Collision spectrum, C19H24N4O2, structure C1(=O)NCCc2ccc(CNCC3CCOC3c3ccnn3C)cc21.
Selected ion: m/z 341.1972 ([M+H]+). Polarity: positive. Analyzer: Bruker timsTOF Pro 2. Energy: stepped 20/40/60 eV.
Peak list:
#1 103.055=13 C8H7+
#2 122.084=7 C7H10N2+
#3 123.092=8 C7H11N2+
#4 131.050=54 C9H7O+
#5 153.103=100 C8H13N2O+
#6 160.076=44 C10H10NO+
#7 189.103=18 C11H13N2O+
#8 341.198=16 C19H25N4O2+
Ion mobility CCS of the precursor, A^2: 176.1
